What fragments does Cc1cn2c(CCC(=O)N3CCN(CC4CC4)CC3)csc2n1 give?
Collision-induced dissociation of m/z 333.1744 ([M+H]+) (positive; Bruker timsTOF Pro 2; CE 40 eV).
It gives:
• 81.0334|5 C5H5O+
• 87.0917|8 C4H11N2+
• 141.1391|9 C8H17N2+
• 151.0327|27 C7H7N2S+
• 152.0405|15 C7H8N2S+
• 165.0481|37 C8H9N2S+
• 165.1028|15 C9H13N2O+
• 179.0643|8
• 193.0435|92 C9H9N2OS+
• 206.0882|6
• 219.1500|6
• 236.0852|10 C11H14N3OS+
• 247.0897|18 C13H15N2OS+
• 279.1276|100 C13H19N4OS+
• 333.1750|71 C17H25N4OS+
Ion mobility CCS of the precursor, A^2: 187.4
